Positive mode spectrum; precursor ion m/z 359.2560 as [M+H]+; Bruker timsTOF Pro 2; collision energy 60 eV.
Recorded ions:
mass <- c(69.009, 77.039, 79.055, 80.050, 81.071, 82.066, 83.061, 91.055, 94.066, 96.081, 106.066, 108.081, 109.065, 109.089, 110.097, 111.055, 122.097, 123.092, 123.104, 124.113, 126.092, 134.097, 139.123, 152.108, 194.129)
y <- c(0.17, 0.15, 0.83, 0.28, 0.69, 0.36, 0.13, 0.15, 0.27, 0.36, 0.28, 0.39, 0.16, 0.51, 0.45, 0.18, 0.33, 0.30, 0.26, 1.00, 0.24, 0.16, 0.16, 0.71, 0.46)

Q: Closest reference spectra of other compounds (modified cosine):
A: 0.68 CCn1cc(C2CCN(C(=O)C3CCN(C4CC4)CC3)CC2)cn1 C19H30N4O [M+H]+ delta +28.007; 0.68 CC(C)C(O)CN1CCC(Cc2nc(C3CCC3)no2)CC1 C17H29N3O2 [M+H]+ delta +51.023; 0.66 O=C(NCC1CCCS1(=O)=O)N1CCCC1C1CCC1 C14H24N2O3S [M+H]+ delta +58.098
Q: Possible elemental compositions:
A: C19H30N6O (+1.7 ppm), C18H34N2O5 (+5.4 ppm), C21H39ClS (+7.3 ppm); 19 CHNOPSFCl formulas within 10 ppm
Q: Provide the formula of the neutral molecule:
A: C19H30N6O
Q: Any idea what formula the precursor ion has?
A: C19H31N6O+
Q: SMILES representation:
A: c1ncn(CCN2CCCC(Cc3nc(C4CCCCCC4)no3)C2)n1
